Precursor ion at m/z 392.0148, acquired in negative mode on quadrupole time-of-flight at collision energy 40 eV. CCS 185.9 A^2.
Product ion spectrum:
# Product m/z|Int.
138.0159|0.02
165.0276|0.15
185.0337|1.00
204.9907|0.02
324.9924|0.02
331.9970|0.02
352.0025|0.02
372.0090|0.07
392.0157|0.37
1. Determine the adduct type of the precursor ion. [M-H]-
2. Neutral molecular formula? C17H10F3N3OS2
3. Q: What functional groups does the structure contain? pyridine, thiophene, pyrimidine, trifluoromethyl
4. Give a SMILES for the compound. O=c1[nH]c(Cc2ccc(C(F)(F)F)cn2)nc2scc(-c3cccs3)c12
5. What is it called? 5-(thiophen-2-yl)-2-{[5-(trifluoromethyl)pyridin-2-yl]methyl}-3H,4H-thieno[2,3-d]pyrimidin-4-one
